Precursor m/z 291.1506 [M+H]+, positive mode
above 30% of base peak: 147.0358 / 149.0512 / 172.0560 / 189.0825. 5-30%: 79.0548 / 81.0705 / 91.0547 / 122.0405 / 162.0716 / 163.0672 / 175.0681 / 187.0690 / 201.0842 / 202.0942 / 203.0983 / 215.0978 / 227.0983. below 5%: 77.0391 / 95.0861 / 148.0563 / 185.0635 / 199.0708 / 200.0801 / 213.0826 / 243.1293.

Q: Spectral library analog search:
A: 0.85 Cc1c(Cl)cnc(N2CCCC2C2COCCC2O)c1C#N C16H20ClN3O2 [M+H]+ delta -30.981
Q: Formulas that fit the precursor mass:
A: C16H19FN2O2 (+0.9 ppm), C15H24ClFO2 (-5.4 ppm), C16H22N2OS (-6.8 ppm); 19 CHNOPSFCl formulas within 10 ppm
Q: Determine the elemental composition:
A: C16H19FN2O2
Q: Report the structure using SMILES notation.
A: N#Cc1c(F)cccc1N1CCCC1C1COCCC1O
Q: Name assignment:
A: 2-fluoro-6-[2-(4-hydroxyoxan-3-yl)pyrrolidin-1-yl]benzonitrile
Q: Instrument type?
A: Bruker timsTOF Pro 2
Q: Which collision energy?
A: 40 eV
Q: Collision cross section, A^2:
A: 163.2
